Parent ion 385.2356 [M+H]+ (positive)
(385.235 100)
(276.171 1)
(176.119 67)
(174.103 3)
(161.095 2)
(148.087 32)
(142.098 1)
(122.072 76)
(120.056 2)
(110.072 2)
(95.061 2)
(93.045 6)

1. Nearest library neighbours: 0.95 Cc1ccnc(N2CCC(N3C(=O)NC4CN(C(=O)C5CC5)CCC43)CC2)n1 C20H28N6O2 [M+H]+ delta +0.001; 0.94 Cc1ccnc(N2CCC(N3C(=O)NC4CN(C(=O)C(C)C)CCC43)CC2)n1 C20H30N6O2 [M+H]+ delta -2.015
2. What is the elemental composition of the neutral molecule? C20H28N6O2
3. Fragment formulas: 176.119 C10H14N3+; 148.087 C8H10N3+; 122.072 C6H8N3+
4. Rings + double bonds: 10
5. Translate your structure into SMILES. Cc1cnc(N2CCC(N3C(=O)NC4CN(C(=O)C5CC5)CCC43)CC2)nc1
6. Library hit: 5-cyclopropanecarbonyl-1-[1-(5-methylpyrimidin-2-yl)piperidin-4-yl]-octahydro-1H-imidazo[4,5-c]pyridin-2-one
7. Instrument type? Bruker timsTOF Pro 2
8. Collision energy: 20/40/60 eV combined
9. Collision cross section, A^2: 180.0
